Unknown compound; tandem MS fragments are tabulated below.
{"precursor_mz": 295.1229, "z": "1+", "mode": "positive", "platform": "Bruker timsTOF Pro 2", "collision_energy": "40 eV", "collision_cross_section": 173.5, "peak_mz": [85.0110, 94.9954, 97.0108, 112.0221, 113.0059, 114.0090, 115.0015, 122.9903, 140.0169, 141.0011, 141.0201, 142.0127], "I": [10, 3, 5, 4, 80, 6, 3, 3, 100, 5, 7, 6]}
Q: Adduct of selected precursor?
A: [M+H]+
Q: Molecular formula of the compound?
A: C13H18N4O2S
Q: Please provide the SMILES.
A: CC(C)(C)Cc1nnc(NCc2cc(C(N)=O)cs2)o1
Q: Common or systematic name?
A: 5-({[5-(2,2-dimethylpropyl)-1,3,4-oxadiazol-2-yl]amino}methyl)thiophene-3-carboxamide
